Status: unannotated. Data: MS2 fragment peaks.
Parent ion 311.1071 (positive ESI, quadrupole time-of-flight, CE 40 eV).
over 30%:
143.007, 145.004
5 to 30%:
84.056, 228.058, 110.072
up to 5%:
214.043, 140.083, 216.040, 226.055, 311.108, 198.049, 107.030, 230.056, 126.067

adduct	[M+H]+
neutral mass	310.0997
precursor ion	C14H17ClFN4O+
fragments	214.043 C10H10ClFNO+; 143.007 C7H5ClF+; 84.056 C3H6N3+
formula	C14H16ClFN4O
rdbe	8
groups	tertiary amine, benzene ring, morpholine, aryl fluoride, aryl chloride
name	4-[(3-chloro-2-fluorophenyl)methyl]-2-(4-methyl-4H-1,2,4-triazol-3-yl)morpholine
smiles	Cn1cnnc1C1CN(Cc2cccc(Cl)c2F)CCO1
